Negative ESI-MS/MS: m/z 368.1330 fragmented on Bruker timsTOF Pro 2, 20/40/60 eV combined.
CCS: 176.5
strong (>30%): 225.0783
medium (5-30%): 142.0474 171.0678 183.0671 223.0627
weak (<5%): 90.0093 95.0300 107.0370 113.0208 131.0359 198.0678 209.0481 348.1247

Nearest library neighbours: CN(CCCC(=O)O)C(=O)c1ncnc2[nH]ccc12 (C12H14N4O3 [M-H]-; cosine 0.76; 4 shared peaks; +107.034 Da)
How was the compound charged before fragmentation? [M-H]-
Assigned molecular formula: C19H17F2N5O
m/z 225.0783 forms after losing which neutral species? C7H7F2N
Total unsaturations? 13
Key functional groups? amide, nitrile, benzene ring, pyrazole, pyrimidine, aryl fluoride
Structure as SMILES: Cc1nc2c(C#N)cnn2c(C)c1CCC(=O)N(C)c1cc(F)ccc1F
Which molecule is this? 3-{3-cyano-5,7-dimethylpyrazolo[1,5-a]pyrimidin-6-yl}-N-(2,5-difluorophenyl)-N-methylpropanamide
